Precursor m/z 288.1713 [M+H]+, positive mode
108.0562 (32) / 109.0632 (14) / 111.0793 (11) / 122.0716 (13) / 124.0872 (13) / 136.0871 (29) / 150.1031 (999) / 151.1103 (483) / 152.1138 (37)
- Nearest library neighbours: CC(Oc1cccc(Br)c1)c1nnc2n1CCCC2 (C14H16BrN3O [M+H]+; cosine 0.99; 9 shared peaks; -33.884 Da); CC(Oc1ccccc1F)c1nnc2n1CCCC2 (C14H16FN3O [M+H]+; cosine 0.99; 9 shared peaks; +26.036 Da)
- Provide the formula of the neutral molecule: C16H21N3O2
- Annotate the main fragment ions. 150.1031 C8H12N3+; 108.0562 C5H6N3+
- Predicted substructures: benzene ring
- Annotation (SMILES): CCOc1ccc(OC(C)c2nnc3n2CCCC3)cc1
- Instrument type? Bruker timsTOF Pro 2
- CE: 40 eV
- Collision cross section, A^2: 173.4
